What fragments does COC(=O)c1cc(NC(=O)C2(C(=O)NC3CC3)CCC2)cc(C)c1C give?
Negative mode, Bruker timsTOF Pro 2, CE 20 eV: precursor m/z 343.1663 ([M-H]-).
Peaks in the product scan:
strong (>30%): 178.087 343.167
medium (5-30%): 138.093 260.130
